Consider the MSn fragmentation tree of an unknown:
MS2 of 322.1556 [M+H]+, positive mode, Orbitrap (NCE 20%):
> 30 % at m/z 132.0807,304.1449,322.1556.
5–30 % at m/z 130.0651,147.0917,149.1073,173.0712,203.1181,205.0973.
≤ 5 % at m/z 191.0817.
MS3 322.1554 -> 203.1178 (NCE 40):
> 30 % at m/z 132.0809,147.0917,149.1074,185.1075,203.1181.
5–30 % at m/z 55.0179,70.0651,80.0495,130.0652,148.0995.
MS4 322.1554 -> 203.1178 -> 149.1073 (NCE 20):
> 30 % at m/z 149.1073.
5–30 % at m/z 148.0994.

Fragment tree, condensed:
C19H20N3O2+ -(C7H5NO)-> C12H15N2O+ -(C3H2O)-> C9H13N2+
1. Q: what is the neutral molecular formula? C19H19N3O2
2. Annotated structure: C1(c2cccnc2)CCCN1C(=O)C1CC(c2ccccc2)=NO1
